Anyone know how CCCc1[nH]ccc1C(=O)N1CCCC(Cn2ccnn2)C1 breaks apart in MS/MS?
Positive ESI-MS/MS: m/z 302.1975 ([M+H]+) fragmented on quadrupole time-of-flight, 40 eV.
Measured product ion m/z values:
80.0495 ... 8 = C5H6N+
93.0580 ... 2 = C6H7N+
107.0367 ... 4
108.0809 ... 11 = C7H10N+
136.0763 ... 100 = C8H10NO+
167.1302 ... 3 = C8H15N4+
Collision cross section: 169.4
